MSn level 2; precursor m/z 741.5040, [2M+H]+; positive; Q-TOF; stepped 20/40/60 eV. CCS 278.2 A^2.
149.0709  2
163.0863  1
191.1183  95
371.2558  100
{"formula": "C20H30N6O", "precursor_ion": "C40H61N12O2+", "fragments": "371.2558 C20H31N6O+; 191.1183 C11H15N2O+", "groups": "amide, pyridine, piperidine", "name": "N-ethyl-5-[4-(5-ethyl-1H-1,2,4-triazol-3-yl)piperidine-1-carbonyl]-N-propylpyridin-2-amine", "smiles": "CCc1nc(C2CCN(C(=O)c3ccc(N(CC)CCC)nc3)CC2)n[nH]1"}
